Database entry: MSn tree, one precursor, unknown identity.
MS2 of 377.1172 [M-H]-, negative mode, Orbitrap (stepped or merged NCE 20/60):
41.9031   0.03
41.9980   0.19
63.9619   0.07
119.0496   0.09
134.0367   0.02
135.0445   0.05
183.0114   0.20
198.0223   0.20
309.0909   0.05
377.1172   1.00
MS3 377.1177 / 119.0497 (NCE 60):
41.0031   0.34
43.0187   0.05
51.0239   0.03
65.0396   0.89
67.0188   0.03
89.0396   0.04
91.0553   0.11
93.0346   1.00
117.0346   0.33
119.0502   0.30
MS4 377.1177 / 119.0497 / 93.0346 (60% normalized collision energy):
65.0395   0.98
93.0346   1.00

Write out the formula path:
C18H21N2O5S-, minus C10H14N2O4S gives C8H7O-, minus C2H2 gives C6H5O-
1. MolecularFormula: C18H22N2O5S
2. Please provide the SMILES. O=C(NS(=O)(=O)c1ccc2c(c1)CCO2)C1CCN(C(=O)C2CC2)CC1
